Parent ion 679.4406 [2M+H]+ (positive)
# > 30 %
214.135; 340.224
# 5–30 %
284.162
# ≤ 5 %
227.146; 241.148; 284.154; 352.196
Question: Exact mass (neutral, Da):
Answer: 339.2171
Question: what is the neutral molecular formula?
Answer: C18H25N7
Question: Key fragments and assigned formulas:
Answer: 340.224 C18H26N7+, 284.162 C14H18N7+, 214.135 C13H16N3+
Question: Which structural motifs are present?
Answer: benzene ring; pyrazole
Question: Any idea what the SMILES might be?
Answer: Cc1ccc(C)c(-n2ncc(NCc3nnnn3C(C)(C)C)c2C)c1
Question: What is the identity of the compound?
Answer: N-[(1-tert-butyl-1H-1,2,3,4-tetrazol-5-yl)methyl]-1-(2,5-dimethylphenyl)-5-methyl-1H-pyrazol-4-amine
Question: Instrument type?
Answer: Bruker timsTOF Pro 2
Question: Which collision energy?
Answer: stepped 20/40/60 eV
Question: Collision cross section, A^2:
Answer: 260.9
